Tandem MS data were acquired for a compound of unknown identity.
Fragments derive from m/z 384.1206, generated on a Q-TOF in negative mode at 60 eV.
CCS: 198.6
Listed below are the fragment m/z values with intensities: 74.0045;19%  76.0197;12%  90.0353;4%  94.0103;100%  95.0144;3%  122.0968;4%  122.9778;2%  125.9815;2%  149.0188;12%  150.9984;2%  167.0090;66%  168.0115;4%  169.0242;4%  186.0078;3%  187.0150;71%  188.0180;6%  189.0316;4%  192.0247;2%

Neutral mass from [M-H]-: 384.1206 + 1.0073 = 385.1279 Da.
Accurate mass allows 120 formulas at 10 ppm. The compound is C17H21F2N3O3S (+1.8 ppm, 8 rings plus double bonds).
The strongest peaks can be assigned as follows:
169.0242 C7H6FN2S-, loss of C10H14FNO3
167.0090 C7H4FN2S-, loss of C10H16FNO3
122.0968 C8H12N-, loss of C9H8F2N2O3S
The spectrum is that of (2S)-3-cyclohexyl-2-{[3-(difluoromethyl)-1-methyl-1H-thieno[2,3-c]pyrazol-5-yl]formamido}propanoic acid, C17H21F2N3O3S, SMILES Cn1nc(C(F)F)c2cc(C(=O)NC(CC3CCCCC3)C(=O)O)sc21.
